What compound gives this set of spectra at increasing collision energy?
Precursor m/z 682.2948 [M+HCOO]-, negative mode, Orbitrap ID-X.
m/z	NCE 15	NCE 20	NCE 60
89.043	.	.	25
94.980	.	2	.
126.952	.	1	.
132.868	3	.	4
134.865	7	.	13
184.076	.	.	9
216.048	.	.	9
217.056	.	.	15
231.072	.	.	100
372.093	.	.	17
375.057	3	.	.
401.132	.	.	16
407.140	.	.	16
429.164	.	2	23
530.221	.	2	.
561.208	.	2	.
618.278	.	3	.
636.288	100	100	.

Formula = C38H43N3O4S
Smiles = CCOc1ccc(-c2ccc(Cn3c(CC(C)(C)C(=O)O)c(SC(C)(C)C)c4cc(OCc5ccc(C)cn5)ccc43)cc2)cn1
Name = Fiboflapon
